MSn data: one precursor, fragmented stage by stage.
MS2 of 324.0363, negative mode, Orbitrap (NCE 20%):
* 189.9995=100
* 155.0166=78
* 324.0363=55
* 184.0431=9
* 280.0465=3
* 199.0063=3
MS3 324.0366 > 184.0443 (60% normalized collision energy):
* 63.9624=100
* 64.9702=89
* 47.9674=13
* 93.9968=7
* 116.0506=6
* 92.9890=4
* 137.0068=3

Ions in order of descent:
C14H14NO4S2- -(C6H4O2S)-> C8H10NO2S-
Question: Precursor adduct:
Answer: [M-H]-
Question: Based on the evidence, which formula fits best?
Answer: C14H15NO4S2
Question: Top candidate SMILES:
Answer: Cc1ccc(C(=O)O)cc1S(=O)(=O)N(C)Cc1cccs1
